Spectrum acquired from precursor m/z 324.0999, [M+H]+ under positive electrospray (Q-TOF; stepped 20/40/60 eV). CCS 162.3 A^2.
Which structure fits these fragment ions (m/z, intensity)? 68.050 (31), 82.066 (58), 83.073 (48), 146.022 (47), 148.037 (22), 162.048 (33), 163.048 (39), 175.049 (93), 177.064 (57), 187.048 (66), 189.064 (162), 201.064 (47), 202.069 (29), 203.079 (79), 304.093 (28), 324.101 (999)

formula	C12H16F3N3O2S
smiles	CS(=O)(=O)N1CCCN(c2ccc(C(F)(F)F)cn2)CC1
